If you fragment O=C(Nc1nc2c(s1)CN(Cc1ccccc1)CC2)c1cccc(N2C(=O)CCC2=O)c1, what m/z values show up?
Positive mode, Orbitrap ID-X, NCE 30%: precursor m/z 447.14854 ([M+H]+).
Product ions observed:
91.05407;0.162 C7H7+
120.08063;0.291 C8H10N+
202.04995;0.928 C11H8NO3+
328.07512;1.000 C16H14N3O3S+
